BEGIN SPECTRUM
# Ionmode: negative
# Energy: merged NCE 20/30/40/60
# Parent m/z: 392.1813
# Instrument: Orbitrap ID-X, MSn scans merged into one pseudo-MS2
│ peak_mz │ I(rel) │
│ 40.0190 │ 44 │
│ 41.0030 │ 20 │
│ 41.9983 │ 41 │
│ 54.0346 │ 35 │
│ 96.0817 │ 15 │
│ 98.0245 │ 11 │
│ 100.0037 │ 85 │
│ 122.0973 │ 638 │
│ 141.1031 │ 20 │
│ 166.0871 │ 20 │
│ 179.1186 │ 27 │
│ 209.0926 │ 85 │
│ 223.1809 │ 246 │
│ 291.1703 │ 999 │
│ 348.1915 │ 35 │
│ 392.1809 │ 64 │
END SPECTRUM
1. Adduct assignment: [M-H]-
2. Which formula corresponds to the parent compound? C19H27N3O6
3. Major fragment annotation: 291.1703 C16H23N2O3-; 223.1809 C13H23N2O-; 122.0973 C8H12N-
4. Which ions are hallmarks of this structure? 41.9983 = cyanate
5. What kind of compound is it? Amino acids, peptides, and analogues
6. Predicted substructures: carboxylic acid; amide; imide; urea
7. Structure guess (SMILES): O=C(O)CNC(=O)C1C(=O)N(C2CCCCC2)C(=O)N(C2CCCCC2)C1=O
8. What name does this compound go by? Daprodustat
